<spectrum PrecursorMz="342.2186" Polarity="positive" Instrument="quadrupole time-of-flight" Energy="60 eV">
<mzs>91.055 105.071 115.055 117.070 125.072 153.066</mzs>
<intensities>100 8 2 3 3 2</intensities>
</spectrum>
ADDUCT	[M+H]+
NEUTRAL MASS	341.2103
CANDIDATE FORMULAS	C18H32NO3P (-1.9 ppm), C20H27N3O2 (+2.9 ppm), C12H31N5O4S (+4.8 ppm), C15H25F2N7 (-7.7 ppm); 28 CHNOPSFCl formulas within 10 ppm
FORMULA	C20H27N3O2
PRECURSOR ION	C20H28N3O2+
FRAGMENTS	125.072 C6H9N2O+, 117.070 C9H9+, 105.071 C8H9+, 91.055 C7H7+
NAME	N-(2-benzylcyclohexyl)-4-(3-methyl-1,2,4-oxadiazol-5-yl)butanamide
SMILES	Cc1noc(CCCC(=O)NC2CCCCC2Cc2ccccc2)n1
